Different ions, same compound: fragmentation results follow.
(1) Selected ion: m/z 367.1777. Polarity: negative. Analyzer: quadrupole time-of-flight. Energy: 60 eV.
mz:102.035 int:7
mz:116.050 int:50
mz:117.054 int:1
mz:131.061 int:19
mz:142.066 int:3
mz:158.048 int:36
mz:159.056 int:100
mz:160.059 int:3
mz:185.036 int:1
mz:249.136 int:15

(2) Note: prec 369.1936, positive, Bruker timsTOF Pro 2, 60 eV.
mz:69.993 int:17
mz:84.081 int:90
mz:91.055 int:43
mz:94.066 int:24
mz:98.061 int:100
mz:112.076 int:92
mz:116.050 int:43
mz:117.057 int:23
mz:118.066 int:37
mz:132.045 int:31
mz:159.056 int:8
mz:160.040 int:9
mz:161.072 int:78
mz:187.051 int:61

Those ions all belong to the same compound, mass 368.1850 from 367.1777 as [M-H]-, 368.1863 from 369.1936 as [M+H]+.
What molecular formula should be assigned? C20H24N4O3. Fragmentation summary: from the [M+H]+ precursor, 187.051 C10H7N2O2+, 161.072 C9H9N2O+, 112.076 C6H10NO+, 98.061 C5H8NO+, 84.081 C5H10N+. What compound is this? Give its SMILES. O=C(Nc1nc(-c2ccccc2)co1)C1CCN(C(=O)N2CCCC2)CC1.
